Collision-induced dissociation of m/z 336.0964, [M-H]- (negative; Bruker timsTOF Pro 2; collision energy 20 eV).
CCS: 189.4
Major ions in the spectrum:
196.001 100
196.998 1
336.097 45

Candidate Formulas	C14H19N5OS2 (+1.7 ppm), C14H19F3NO3P (-5.3 ppm), C10H21F2NO7S (+8.9 ppm); 70 CHNOPSFCl formulas within 10 ppm
Formula	C14H19N5OS2
Fragments	196.001 C7H6N3S2-
Smiles	Cc1ccsc1-c1nsc(NC(=O)NC2CCN(C)CC2)n1
